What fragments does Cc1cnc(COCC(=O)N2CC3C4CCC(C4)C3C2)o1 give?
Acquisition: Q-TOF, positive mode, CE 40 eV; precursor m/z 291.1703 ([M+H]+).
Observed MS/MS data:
M/Z: 96.0447,196.1334,150.1281,138.1282,136.1124
height: 100,42,7,5,3
ion: C5H6NO+,C11H18NO2+,C10H16N+,C9H16N+,C9H14N+
